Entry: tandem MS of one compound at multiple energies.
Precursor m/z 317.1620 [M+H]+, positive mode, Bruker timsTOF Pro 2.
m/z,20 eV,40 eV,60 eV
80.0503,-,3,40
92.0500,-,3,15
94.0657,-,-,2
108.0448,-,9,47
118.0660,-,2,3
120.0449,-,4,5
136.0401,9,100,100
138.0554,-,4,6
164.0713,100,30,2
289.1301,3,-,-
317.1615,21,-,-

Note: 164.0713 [C9H10NO2+] is the top peak at low CE, replaced by 136.0401 [C7H6NO2+] once the energy is high.
1. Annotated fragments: 164.0713 C9H10NO2+, 136.0401 C7H6NO2+, 108.0448 C6H6NO+, 92.0500 C6H6N+, 80.0503 C5H6N+
2. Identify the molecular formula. C16H20N4O3
3. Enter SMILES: CCOc1nc(C)ccc1C(=O)NC1CC(O)C1n1cccn1
